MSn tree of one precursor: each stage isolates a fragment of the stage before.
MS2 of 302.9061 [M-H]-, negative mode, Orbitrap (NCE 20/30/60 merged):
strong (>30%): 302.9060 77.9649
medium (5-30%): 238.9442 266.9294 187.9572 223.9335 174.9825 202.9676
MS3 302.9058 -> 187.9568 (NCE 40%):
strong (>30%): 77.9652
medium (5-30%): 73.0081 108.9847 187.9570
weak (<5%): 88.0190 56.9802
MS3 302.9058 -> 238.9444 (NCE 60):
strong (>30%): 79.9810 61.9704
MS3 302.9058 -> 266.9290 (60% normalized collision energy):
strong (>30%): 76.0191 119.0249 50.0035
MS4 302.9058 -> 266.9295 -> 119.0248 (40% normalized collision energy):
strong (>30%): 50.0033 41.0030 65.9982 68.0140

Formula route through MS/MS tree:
C6H5Cl2N2O4S2- -(ClH2NO2S)-> C6H3ClNO2S-
C6H5Cl2N2O4S2- -(ClH)-> C6H4ClN2O4S2-
Formula: C6H6Cl2N2O4S2
Smiles: NS(=O)(=O)c1cc(Cl)c(Cl)c(S(N)(=O)=O)c1
Name: dichlorphenamide
